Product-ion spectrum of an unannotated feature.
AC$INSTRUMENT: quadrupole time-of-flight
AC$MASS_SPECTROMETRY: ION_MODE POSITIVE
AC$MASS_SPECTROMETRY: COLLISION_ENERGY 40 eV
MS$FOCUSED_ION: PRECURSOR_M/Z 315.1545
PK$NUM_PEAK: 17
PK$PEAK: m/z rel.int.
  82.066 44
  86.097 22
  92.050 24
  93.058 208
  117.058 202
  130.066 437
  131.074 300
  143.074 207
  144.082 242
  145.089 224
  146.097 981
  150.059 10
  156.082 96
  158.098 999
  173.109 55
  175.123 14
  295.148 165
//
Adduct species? [M+H]+. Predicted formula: C15H23FN2O2S. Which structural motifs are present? sulfonamide; pyridine; piperidine. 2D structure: CC(C)CS(=O)(=O)N1CCC(F)(Cc2ccccn2)CC1. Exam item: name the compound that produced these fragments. 2-{[4-fluoro-1-(2-methylpropanesulfonyl)piperidin-4-yl]methyl}pyridine.
